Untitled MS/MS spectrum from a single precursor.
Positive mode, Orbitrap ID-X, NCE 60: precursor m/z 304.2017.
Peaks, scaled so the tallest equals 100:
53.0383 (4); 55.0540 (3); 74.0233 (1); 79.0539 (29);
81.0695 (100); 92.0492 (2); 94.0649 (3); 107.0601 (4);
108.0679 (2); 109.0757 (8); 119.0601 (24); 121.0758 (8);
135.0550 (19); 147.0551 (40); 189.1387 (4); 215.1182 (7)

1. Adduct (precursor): [M+H]+
2. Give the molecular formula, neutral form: C17H25N3O2
3. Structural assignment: CC(O)CCNC(=O)Nc1ccccc1N1CC2CCC1C2
